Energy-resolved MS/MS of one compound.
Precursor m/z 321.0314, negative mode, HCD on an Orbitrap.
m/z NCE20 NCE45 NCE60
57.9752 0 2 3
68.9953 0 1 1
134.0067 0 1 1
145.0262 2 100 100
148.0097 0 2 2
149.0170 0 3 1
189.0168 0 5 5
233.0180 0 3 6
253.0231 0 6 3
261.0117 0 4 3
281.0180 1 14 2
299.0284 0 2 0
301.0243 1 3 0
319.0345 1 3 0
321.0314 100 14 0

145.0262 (C7H4F3-) becomes the base peak at high energy, while 321.0314 (C15H8F3N2OS-) holds that role at low energy.
- How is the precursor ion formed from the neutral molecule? [M-H]-
- Exercise: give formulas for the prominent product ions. 281.0180 C15H6FN2OS-, 145.0262 C7H4F3-
- Predicted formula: C15H9F3N2OS
- Structure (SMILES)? O=C(Nc1nc2ccccc2s1)c1ccccc1C(F)(F)F
